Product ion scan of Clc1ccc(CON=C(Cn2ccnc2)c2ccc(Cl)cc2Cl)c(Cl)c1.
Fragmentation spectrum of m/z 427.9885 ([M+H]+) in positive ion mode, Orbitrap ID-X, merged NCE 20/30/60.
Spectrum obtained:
[54.0338, 4] | [69.0445, 4] | [81.0446, 44] | [82.0523, 100] |
[158.9761, 16] | [166.0054, 3] | [234.0426, 25] | [269.0113, 11] |
[427.9881, 23]
